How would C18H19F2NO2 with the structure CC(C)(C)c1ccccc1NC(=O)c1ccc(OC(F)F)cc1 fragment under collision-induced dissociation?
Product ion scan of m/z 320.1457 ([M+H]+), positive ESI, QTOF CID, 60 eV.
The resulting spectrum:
(121.029 : 100) = C7H5O2+ | (171.026 : 23) = C8H5F2O2+ | (93.034 : 14) = C6H5O+ | (95.029 : 5) = C6H4F+ | (65.039 : 2) = C5H5+
CCS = 173.8
